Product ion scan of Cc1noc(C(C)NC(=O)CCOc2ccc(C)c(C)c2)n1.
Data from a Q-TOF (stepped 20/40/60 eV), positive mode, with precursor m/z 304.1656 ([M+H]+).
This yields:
> 30 %: [105.0703 [C8H9+] 135.0809 [C9H11O+] 177.0916 [C11H13O2+]]
5–30 %: [77.0389 [C6H5+] 79.0545 [C6H7+] 91.0545 [C7H7+] 103.0546 [C8H7+] 107.0859 [C8H11+] 111.0556 [C5H7N2O+] 123.0809 [C8H11O+] 128.0823 [C5H10N3O+] 304.1657 [C16H22N3O3+]]
CCS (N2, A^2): 171.0
